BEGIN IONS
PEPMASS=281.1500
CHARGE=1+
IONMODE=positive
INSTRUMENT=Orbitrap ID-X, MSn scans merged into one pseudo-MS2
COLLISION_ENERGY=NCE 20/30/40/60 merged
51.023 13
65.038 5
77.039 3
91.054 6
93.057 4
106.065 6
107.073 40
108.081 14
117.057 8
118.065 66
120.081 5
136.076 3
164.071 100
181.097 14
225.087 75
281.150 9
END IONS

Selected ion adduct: [M+H]+. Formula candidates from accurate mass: C14H20N2O4 (+1.5 ppm), C12H22F2N2OS (+2.3 ppm), C15H16N6 (-3.3 ppm), C17H19F3 (-4.1 ppm), C12H25O5P (-4.4 ppm); 9 CHNOPSFCl formulas within 5 ppm. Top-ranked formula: C14H20N2O4. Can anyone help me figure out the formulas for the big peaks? 225.087 C10H13N2O4+, 164.071 C9H10NO2+, 118.065 C8H8N+. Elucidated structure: Cc1cc(CC(NC(=O)OC(C)(C)C)C(=O)O)ccn1.
